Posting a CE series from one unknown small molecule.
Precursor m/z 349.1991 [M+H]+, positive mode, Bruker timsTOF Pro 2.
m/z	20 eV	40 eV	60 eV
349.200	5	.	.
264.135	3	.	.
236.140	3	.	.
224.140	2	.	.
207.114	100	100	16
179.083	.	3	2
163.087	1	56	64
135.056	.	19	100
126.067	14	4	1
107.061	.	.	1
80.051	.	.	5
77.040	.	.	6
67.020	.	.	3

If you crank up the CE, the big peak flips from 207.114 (C11H15N2O2+) to 135.056 (C7H7N2O+).
Formula	C16H24N6O3
Smiles	CCn1nc(C(=O)NCc2nc(N(C)C)no2)c2c1C(C)OC(C)C2
